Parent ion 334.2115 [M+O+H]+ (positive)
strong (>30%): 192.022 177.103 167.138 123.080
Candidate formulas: C13H28ClN7 (-0.5 ppm), C8H25F2N9O2 (-2.0 ppm), C18H27N3O2 (-3.2 ppm), C16H32NO3P (-8.4 ppm), C13H27N5O4 (+9.5 ppm); 12 CHNOPSFCl formulas within 10 ppm
State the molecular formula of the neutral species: C18H27N3O2
Q: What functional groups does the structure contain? amide; imidazole
Proposed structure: Cn1ccnc1C1OCCCC1CNC(=O)C=C1CCCCC1
Compound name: 2-cyclohexylidene-N-{[(2R,3S)-2-(1-methyl-1H-imidazol-2-yl)oxan-3-yl]methyl}acetamide
Which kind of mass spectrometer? Bruker timsTOF Pro 2
Which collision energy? stepped 20/40 eV
CCS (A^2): 184.9
